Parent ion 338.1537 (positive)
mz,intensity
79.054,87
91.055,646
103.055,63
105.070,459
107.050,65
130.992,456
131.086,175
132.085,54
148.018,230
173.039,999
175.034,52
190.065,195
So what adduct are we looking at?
[M+H]+
Formula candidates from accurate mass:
C16H23N3O3S (+1.2 ppm), C12H22F2N5O2P (-4.4 ppm), C8H19F4N7O3 (-6.3 ppm), C16H26ClF2NS (+6.4 ppm); 46 CHNOPSFCl formulas within 10 ppm
Suggest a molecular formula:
C16H23N3O3S
Write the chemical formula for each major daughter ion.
131.086 C10H11+, 130.992 C3H3N2O2S+, 105.070 C8H9+, 91.055 C7H7+, 79.054 C6H7+
Which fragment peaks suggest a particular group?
91.055 = benzyl/tropylium
Q: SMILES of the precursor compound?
CC(c1ccccc1)C(CO)NS(=O)(=O)c1cn(C(C)C)cn1
MS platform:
Bruker timsTOF Pro 2
Collision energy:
40 eV
Collision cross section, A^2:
180.3
